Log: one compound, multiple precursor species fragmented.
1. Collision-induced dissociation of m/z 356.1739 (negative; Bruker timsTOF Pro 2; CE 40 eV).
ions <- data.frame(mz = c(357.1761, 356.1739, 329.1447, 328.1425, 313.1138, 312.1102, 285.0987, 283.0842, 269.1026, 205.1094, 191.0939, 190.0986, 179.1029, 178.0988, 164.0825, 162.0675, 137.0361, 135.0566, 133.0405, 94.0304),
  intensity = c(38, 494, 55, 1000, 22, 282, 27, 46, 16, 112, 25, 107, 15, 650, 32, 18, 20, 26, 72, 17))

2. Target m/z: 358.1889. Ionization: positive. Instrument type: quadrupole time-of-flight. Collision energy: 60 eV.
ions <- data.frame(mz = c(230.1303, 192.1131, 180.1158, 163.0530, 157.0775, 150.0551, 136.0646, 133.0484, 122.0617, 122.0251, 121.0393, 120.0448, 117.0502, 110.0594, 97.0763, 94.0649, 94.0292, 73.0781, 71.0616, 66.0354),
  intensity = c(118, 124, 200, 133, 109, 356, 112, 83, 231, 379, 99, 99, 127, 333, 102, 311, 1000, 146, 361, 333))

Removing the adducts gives 357.1812 from 356.1739 as [M-H]-, 357.1816 from 358.1889 as [M+H]+.
Formula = C18H23N5O3
Fragments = from the [M-H]- precursor, 328.1425 C16H18N5O3-, 312.1102 C15H14N5O3-, 205.1094 C10H13N4O-, 190.0986 C10H12N3O-, 178.0988 C9H12N3O-
Smiles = CCOc1cc(C(=O)N2CCC(c3cc(O)nc(N(C)C)n3)C2)ccn1
